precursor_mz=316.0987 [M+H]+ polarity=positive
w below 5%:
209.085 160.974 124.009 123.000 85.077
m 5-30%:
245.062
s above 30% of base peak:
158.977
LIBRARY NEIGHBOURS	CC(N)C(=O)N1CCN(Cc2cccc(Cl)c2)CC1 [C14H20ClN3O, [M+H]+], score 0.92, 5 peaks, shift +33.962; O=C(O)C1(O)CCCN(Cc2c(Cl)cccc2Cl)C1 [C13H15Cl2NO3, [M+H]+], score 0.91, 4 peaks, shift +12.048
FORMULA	C14H19Cl2N3O
PRECURSOR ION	C14H20Cl2N3O+
SMILES	CCNC(=O)N1CCN(Cc2ccc(Cl)c(Cl)c2)CC1
INSTRUMENT	Bruker timsTOF Pro 2
COLLISION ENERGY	40 eV
CCS	172.5
